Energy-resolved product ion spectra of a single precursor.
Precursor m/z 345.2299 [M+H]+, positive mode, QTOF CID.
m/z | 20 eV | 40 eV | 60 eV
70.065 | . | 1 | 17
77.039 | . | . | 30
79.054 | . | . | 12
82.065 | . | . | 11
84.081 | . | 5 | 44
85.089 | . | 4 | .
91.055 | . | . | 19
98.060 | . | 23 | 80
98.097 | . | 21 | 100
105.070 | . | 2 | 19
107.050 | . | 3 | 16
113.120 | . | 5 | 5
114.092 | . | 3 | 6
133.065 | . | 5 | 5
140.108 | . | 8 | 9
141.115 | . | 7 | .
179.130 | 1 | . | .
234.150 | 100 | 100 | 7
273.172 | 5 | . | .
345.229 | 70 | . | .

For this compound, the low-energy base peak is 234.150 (C14H20NO2+) and the high-energy base peak is 98.097 (C6H12N+).
1. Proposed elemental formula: C19H28N4O2
2. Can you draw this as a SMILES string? CC(C)n1ncnc1CN1CC(COc2ccccc2)OC(C)(C)C1
3. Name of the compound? 2,2-dimethyl-6-(phenoxymethyl)-4-{[1-(propan-2-yl)-1H-1,2,4-triazol-5-yl]methyl}morpholine
